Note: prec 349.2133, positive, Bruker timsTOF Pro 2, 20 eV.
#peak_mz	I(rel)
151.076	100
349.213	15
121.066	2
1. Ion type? [M+H]+
2. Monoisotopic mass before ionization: 348.2049
3. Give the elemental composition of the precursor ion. C19H29N2O4+
4. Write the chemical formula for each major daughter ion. 151.076 C9H11O2+
5. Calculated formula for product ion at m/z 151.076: C9H11O2+
6. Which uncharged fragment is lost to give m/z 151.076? C10H18N2O2
7. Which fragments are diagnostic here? 121.066 = methoxybenzyl
8. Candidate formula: C19H28N2O4
9. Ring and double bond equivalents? 7
10. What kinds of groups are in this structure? amide, methoxy, tertiary amine, benzene ring, pyrrolidine
11. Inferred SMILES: c1(CN2CC(OC)CC2C(=O)N2CCCC2)ccc(OC)cc1OC
